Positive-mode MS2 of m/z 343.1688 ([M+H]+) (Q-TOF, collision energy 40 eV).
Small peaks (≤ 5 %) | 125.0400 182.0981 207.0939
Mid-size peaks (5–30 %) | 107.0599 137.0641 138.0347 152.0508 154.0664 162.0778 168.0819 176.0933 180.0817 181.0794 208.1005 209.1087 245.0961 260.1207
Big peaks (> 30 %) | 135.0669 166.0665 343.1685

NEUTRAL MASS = 342.1604
PRECURSOR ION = C17H20FN6O+
FRAGMENTS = 180.0817 C10H11FNO+; 166.0665 C9H9FNO+; 135.0669 C6H7N4+
FORMULA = C17H19FN6O
RDBE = 11
GROUPS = methoxy; aniline nitrogen; benzene ring; piperazine; aryl fluoride
SMILES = COc1cc(N2CCN(c3ccc4nnc(C)n4n3)CC2)ccc1F
NAME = 1-(4-fluoro-3-methoxyphenyl)-4-{3-methyl-[1,2,4]triazolo[4,3-b]pyridazin-6-yl}piperazine
